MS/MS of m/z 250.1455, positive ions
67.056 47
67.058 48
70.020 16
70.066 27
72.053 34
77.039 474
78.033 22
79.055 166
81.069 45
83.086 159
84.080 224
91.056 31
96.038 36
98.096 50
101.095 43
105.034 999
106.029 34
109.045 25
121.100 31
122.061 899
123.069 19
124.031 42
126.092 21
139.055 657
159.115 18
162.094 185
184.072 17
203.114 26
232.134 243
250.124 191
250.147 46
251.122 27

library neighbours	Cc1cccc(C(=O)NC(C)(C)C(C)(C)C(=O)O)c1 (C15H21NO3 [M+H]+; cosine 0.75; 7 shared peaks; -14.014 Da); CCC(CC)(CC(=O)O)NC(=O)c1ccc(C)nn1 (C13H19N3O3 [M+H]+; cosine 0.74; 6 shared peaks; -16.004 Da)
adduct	[M+H]+
formula	C14H19NO3
precursor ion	C14H20NO3+
neutral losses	H2O (water) to 232.134
diagnostic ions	105.034 = benzoyl, 77.039 = phenyl
smiles	CC(C)(C(=O)O)C(C)(C)NC(=O)c1ccccc1
instrument	Bruker timsTOF Pro 2
collision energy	stepped 20/40/60 eV
ccs	155.7
